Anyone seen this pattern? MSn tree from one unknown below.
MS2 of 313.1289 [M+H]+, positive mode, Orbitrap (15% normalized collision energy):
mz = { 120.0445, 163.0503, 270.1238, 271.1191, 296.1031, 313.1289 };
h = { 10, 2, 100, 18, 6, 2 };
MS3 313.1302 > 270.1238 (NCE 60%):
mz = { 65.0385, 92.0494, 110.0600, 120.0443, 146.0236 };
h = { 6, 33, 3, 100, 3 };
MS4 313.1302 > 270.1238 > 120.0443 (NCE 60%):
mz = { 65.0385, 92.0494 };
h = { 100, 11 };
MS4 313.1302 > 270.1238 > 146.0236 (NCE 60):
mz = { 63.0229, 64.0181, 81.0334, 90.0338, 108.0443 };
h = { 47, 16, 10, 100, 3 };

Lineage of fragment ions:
C16H17N4O3+ -(CHNO)-> C15H16N3O2+ -(C8H10N2O)-> C7H6NO+
C16H17N4O3+ -(CHNO)-> C15H16N3O2+ -(C7H12N2)-> C8H4NO2+
{"formula": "C16H16N4O3", "smiles": "CC(=O)Nc1ccc(NC(=O)c2ccc(NC(N)=O)cc2)cc1"}
